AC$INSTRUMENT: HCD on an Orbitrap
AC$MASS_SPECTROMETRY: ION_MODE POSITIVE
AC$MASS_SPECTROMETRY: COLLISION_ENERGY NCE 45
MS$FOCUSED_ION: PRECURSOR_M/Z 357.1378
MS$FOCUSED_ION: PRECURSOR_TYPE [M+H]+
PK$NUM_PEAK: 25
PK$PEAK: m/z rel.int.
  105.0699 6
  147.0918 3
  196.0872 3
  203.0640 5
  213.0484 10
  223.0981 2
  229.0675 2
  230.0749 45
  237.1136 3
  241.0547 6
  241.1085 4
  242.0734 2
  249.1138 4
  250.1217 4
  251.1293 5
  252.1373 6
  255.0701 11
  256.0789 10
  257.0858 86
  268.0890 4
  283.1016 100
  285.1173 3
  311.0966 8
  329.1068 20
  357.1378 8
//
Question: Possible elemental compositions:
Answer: C18H20N4O2S (-0.5 ppm), C16H14F2N8 (-1.2 ppm), C11H23ClFN6O2P (+3.5 ppm), C13H15F3N8O (-4.4 ppm), C10H19ClF2N8O2 (+5.0 ppm); 39 CHNOPSFCl formulas within 5 ppm
Question: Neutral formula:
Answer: C18H20N4O2S
Question: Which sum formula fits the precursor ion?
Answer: C18H21N4O2S+
Question: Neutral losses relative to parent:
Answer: C2H4 (ethylene) to 329.1068, C2H6O (ethanol) to 311.0966
Question: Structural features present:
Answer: ester, thioether, benzene ring, pyrazole, pyrimidine
Question: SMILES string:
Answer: CCOC(=O)C(C)Sc1ncnc2c1cnn2-c1ccc(C)cc1C
